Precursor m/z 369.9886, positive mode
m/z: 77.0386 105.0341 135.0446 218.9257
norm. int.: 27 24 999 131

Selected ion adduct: [M+H]+
Predicted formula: C15H10BrF2NO3
Are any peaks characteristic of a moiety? 135.0446 = methylenedioxybenzyl or methoxybenzoyl; 77.0386 = phenyl
Resolved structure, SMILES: c1c(Br)cc(F)c(C(=O)NCc2ccc3c(c2)OCO3)c1F
Instrument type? Bruker timsTOF Pro 2
Collision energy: 40 eV
Collision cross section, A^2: 250.2
